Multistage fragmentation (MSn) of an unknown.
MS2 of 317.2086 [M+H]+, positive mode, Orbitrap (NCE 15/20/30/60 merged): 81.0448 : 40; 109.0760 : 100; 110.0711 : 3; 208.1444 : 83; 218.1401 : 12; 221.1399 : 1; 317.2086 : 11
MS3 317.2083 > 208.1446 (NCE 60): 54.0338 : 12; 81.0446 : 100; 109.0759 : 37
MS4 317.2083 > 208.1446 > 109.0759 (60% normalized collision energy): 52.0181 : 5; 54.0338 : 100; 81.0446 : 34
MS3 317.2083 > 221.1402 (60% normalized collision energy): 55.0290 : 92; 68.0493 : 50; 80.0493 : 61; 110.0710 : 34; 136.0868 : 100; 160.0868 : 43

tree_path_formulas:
C16H25N6O+ -(C5H7N3)-> C11H18N3O+ -(C5H9NO)-> C6H9N2+
C16H25N6O+ -(C5H8N2)-> C11H17N4O+
1. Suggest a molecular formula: C16H24N6O
2. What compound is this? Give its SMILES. CCn1cc(CN2CC(OC)CC2c2nnc3n2CCC3)cn1
